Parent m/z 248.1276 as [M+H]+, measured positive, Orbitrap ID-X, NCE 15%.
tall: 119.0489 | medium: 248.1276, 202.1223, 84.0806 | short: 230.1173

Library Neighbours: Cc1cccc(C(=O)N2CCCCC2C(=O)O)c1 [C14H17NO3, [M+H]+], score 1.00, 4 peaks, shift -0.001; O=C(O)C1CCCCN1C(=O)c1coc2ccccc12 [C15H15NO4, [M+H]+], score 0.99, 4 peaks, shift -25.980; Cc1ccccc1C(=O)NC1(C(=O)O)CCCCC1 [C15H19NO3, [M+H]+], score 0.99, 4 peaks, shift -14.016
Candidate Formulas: C8H18N5O2P (+2.1 ppm), C14H17NO3 (-2.1 ppm), C9H17F4NO2 (+3.2 ppm), C7H14FN7O2 (+4.1 ppm), C7H17N7OS (-4.9 ppm); 7 CHNOPSFCl formulas within 5 ppm
Formula: C14H17NO3
Precursor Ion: C14H18NO3+
Neutral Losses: CH2O2 (formic acid (or H2O + CO)) to 202.1223
Diagnostic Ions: 84.0806 = tetrahydropyridinium (piperidine type)
Name: 1-(4-METHYLBENZOYL)PIPERIDINE-2-CARBOXYLIC ACID
Smiles: Cc1ccc(C(=O)N2CCCCC2C(=O)O)cc1
